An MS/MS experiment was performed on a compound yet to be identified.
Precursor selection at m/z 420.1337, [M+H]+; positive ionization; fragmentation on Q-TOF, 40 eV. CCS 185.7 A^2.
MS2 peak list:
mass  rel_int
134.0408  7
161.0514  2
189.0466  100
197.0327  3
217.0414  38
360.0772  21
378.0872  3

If [M+H]+ is correct, the neutral compound is 420.1337 - 1.0073 = 419.1264 Da.
For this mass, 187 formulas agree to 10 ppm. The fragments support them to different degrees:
C14H17F4N9S +0.1 ppm, 100%
C18H21N5O5S +0.2 ppm, 100%
C16H15F2N9O3 -0.4 ppm, 100%
C18H18F5N3O3 -1.0 ppm, 100%
C21H17F4N3O2 +1.8 ppm, 100%
Coverage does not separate C21H17F4N3O2 from C14H17F4N9S; the formula is C21H17F4N3O2 (+1.8 ppm, RDBE 13).
MS2 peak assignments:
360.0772 C18H10F4N3O+, loss of C3H8O
217.0414 C11H6FN2O2+, loss of C10H12F3N
Candidate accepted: CC(C)N(C(=O)c1nn(-c2ccc(F)cc2)ccc1=O)c1ccc(C(F)(F)F)cc1, C21H17F4N3O2.
